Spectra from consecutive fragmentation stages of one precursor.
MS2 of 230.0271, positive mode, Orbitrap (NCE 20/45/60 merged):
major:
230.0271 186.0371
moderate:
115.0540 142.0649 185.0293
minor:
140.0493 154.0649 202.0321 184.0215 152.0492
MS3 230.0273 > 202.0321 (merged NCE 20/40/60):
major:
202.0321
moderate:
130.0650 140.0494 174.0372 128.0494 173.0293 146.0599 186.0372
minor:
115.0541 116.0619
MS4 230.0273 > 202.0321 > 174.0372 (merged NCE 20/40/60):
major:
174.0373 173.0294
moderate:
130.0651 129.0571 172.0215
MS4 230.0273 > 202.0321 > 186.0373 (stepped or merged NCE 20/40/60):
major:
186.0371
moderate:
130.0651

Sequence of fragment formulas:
C12H8NO2S+ -(CO)-> C11H8NOS+ -(CO)-> C10H8NS+
C12H8NO2S+ -(CO)-> C11H8NOS+ -(O)-> C11H8NS+
What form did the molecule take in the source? [M+H]+. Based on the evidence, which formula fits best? C12H7NO2S. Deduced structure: O=C(O)c1cc2cc3ccccc3nc2s1.
